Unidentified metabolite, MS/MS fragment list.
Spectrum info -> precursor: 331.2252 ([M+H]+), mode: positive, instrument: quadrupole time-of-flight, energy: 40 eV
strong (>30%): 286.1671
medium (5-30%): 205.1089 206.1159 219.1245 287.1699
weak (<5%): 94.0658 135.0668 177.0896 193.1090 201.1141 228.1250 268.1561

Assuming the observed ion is [M+H]+, M is 331.2252 - 1.0073 = 330.2179 Da.
Of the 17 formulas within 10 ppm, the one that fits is C17H26N6O (+3.4 ppm, RDBE 8).
Proposed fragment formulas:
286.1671 C15H20N5O+, loss of dimethylamine or ethylamine (C2H7N)
219.1245 C11H15N4O+, loss of C6H12N2
206.1159 C10H14N4O+, loss of C7H13N2
205.1089 C10H13N4O+, loss of C7H14N2
201.1141 C11H13N4+, loss of C6H14N2O
193.1090 C9H13N4O+, loss of C8H14N2
These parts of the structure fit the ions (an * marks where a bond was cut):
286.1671 *CC1CC(O)CN1c1cc(NCCn2cccc2)ncn1
219.1245 *c1cc(N2CC(O)CC2CN(C)C)ncn1
201.1141 *c1cc(N2CC(*)CC2CN(C)C)ncn1
We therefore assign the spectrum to CN(C)CC1CC(O)CN1c1cc(NCCn2cccc2)ncn1, a compound of formula C17H26N6O.
